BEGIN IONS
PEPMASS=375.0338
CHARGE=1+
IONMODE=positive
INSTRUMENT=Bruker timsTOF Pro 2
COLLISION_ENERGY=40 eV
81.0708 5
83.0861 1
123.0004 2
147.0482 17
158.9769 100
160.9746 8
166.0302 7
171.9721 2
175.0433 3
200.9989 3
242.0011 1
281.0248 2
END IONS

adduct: [M+H]+
neutral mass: 374.0259
precursor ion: C15H17Cl2N2O3S+
fragments: 200.9989 C8H7Cl2N2+, 158.9769 C7H5Cl2+, 147.0482 C6H11O2S+, 81.0708 C6H9+
formula: C15H16Cl2N2O3S
rdbe: 8
groups: benzene ring; aryl chloride
name: 3-({3-[(2,6-dichlorophenyl)methyl]-1,2,4-oxadiazol-5-yl}methyl)-1lambda6-thiane-1,1-dione
smiles: O=S1(=O)CCCC(Cc2nc(Cc3c(Cl)cccc3Cl)no2)C1
